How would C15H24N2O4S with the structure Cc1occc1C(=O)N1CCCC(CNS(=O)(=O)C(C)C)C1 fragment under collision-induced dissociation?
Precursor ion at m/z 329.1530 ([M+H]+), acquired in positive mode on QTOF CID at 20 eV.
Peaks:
109.029 96 C6H5O2+
141.103 18 C7H13N2O+
206.118 4 C12H16NO2+
221.133 5 C9H21N2O2S+
223.145 6 C12H19N2O2+
247.111 3 C10H19N2O3S+
329.154 100 C15H25N2O4S+
CCS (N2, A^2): 172.2
